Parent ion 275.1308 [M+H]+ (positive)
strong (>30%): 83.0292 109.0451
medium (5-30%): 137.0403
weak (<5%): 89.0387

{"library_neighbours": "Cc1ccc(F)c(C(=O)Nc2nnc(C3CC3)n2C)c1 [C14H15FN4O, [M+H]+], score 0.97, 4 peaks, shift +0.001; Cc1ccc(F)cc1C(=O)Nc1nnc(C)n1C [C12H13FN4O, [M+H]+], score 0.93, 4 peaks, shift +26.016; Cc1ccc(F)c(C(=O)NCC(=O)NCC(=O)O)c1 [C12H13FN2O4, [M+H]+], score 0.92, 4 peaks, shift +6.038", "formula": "C14H15FN4O", "fragments": "137.0403 C8H6FO+; 109.0451 C7H6F+; 89.0387 C7H5+", "smiles": "Cc1ccc(C(=O)Nc2nnc3n2CCCC3)cc1F", "instrument": "Bruker timsTOF Pro 2", "collision_energy": "60 eV", "ccs": "163.5"}
